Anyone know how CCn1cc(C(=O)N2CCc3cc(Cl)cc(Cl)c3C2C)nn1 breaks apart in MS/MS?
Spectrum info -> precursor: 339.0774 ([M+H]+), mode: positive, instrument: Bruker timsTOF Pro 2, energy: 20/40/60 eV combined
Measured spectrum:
> 30 %: 80.050, 98.061, 129.070, 214.019, 311.071, 339.079
5–30 %: 128.063, 162.024, 164.040, 200.004, 238.019, 254.015
